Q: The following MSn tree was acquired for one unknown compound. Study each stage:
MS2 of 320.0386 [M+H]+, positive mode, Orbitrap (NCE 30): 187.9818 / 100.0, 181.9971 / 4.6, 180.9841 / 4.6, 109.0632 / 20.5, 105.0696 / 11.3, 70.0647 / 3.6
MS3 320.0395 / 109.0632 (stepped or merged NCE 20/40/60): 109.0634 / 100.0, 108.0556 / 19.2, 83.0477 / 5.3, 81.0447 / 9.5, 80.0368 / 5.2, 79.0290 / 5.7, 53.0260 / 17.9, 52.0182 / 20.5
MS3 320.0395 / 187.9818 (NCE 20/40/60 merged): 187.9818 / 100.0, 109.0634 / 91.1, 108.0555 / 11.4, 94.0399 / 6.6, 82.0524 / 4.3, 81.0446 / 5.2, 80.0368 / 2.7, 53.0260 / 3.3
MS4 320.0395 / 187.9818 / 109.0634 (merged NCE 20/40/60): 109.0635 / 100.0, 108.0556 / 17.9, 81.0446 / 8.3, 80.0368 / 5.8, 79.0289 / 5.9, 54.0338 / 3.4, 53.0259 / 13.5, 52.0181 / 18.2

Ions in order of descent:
C14H15BrN3O+, minus C9H8BrO gives C5H7N3+
C14H15BrN3O+, minus C9H8O gives C5H7BrN3+, minus Br gives C5H7N3+
{"formula": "C14H14BrN3O", "smiles": "Cc1ccccc1CC(=O)N1CCn2ncc(Br)c21"}
